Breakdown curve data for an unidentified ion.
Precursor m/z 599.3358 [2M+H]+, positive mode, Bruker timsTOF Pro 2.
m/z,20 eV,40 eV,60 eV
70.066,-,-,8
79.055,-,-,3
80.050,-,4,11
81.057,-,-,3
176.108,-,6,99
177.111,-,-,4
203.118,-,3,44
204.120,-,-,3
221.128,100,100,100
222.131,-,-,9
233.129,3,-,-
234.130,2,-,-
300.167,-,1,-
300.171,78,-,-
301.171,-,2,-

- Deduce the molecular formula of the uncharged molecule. C17H21N3O2
- Give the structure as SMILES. COc1ccccc1N1CCCC(NCc2cc[nH]c2)C1=O
